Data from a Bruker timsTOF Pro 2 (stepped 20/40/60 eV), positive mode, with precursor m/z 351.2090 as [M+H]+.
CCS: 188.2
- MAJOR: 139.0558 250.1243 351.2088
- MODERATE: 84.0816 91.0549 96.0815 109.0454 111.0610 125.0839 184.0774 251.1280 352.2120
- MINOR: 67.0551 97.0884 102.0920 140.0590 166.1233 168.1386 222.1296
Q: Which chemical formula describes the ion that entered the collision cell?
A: C19H28FN2O3+
Q: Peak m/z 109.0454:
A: C7H6F+
Q: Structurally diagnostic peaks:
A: 109.0454 = fluorobenzyl
Q: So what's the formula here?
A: C19H27FN2O3
Q: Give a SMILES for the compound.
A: COC1CCN(C2CCCC2NC(=O)COc2cc(C)ccc2F)C1
